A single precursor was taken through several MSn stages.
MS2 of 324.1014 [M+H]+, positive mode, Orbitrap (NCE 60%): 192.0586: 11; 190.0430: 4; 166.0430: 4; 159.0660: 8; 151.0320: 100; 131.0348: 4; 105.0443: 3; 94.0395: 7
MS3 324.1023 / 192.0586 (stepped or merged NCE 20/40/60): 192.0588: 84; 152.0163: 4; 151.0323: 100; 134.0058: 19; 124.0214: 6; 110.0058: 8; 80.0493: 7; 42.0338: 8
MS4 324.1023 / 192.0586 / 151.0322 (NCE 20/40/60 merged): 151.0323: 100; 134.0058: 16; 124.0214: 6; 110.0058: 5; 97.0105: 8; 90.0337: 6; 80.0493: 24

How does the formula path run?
C15H14N7S+, minus C6H4N4 gives C9H10N3S+, minus C2H3N gives C7H7N2S+
What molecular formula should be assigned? C15H13N7S
Proposed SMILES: CN(c1ncnc2ccsc12)C1CN(c2nccnc2C#N)C1
